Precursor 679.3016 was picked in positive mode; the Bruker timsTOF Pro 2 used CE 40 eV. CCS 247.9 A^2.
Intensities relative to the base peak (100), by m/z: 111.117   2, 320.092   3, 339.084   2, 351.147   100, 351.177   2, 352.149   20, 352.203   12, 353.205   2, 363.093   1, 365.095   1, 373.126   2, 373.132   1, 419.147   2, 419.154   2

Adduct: [2M+Na]+
Formula: C14H24N4O3S
Groups: amide; sulfonamide; pyrazole
Smiles: CC(C1CCCCC1)N(C)C(=O)Cn1cc(S(N)(=O)=O)cn1
